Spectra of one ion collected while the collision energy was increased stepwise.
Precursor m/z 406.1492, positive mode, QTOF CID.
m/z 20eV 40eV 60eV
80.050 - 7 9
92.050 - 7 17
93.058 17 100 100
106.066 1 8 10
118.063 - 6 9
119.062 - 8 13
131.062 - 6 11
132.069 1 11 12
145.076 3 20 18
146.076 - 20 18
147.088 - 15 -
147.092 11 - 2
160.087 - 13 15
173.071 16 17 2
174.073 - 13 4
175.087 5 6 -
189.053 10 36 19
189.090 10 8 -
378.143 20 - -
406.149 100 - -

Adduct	[M+H]+
Formula	C19H18F3N5O2
Smiles	Cc1c(C(=O)NCc2cccc(OCC(F)(F)F)c2)nnn1Cc1ccncc1
Name	5-methyl-1-[(pyridin-4-yl)methyl]-N-{[3-(2,2,2-trifluoroethoxy)phenyl]methyl}-1H-1,2,3-triazole-4-carboxamide
